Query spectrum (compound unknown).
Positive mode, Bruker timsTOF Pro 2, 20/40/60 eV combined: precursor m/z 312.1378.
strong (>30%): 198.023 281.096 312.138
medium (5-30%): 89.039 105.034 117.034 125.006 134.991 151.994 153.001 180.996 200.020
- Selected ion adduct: [M+H]+
- Computed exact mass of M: 311.1304
- formula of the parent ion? C14H22N3O3S+
- Assign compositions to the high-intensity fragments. 281.096 C13H17N2O3S+; 198.023 C8H8NO3S+; 180.996 C8H5O3S+
- What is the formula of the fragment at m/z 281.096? C13H17N2O3S+
- Losses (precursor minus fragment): CH5N (methylamine) to 281.096
- Is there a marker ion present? 105.034 = benzoyl
- What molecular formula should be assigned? C14H21N3O3S
- Note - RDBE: 6
- Structural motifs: amide, secondary amine, sulfonamide, benzene ring, piperidine
- Please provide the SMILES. CNC1CCCN(C(=O)c2ccc(C)c(S(N)(=O)=O)c2)C1
